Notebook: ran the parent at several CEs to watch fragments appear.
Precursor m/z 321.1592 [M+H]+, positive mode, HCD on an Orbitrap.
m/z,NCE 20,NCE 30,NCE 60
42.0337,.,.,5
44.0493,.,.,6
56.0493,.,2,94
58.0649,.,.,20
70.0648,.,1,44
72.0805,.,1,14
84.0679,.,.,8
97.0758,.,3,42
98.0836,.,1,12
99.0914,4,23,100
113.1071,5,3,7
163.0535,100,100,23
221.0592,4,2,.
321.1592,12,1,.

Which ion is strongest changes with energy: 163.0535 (C5H11N2O2S+) at the low end, 99.0914 (C5H11N2+) at the high end.
Question: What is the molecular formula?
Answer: C12H24N4O4S
Question: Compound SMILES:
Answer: CC(C(=O)O)N1CCN(S(=O)(=O)N2CCN(C)CC2)CC1
